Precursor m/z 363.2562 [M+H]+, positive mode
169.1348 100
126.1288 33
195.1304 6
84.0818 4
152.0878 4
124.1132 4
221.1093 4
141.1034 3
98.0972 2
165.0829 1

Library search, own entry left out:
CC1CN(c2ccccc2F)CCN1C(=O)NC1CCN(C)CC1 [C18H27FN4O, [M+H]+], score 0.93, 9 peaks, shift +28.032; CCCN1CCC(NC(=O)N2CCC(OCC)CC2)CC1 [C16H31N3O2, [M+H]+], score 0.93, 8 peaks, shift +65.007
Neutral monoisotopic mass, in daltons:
362.2482
Formula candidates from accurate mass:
C22H35ClN2 (+0.1 ppm), C19H38O4S (-0.4 ppm), C20H31FN4O (+2.0 ppm), C18H36FN2O2P (-2.5 ppm), C19H36ClFN2O (-3.0 ppm); 20 CHNOPSFCl formulas within 10 ppm
Formula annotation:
C20H31FN4O
What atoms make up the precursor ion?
C20H32FN4O+
What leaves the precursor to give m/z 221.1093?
C8H18N2
Characteristic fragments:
84.0818 = tetrahydropyridinium (piperidine type)
Count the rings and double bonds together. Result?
7
What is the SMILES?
CCCN1CCC(NC(=O)N2CCN(c3ccccc3F)CC2C)CC1
Instrument:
Bruker timsTOF Pro 2
Collision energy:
40 eV
Collision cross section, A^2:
194.2
